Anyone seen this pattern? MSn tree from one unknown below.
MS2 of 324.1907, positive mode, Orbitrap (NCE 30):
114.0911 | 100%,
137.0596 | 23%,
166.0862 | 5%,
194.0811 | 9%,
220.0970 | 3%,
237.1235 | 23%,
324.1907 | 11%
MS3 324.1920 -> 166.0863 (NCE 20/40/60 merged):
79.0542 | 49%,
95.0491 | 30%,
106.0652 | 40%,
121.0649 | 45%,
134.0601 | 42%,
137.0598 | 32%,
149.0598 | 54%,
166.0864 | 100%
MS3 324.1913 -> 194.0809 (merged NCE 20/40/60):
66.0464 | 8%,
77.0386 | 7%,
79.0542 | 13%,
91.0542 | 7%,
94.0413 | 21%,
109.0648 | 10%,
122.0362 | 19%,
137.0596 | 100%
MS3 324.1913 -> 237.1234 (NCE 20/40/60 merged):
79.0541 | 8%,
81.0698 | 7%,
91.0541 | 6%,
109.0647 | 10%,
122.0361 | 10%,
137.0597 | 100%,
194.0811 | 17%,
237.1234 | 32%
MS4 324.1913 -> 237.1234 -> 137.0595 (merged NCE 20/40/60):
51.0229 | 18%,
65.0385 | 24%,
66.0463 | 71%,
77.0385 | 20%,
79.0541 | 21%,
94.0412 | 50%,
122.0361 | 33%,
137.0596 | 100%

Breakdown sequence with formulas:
C16H26N3O4+ -(C7H14N2O2)-> C9H12NO2+
C16H26N3O4+ -(C6H14N2O)-> C10H12NO3+
C16H26N3O4+ -(C4H9NO)-> C12H17N2O3+ -(C4H8N2O)-> C8H9O2+
1. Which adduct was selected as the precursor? [M+H]+
2. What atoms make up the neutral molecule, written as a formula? C16H25N3O4
3. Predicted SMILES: COc1cccc(CNCCN2CCOCC2)c1OCC(N)=O
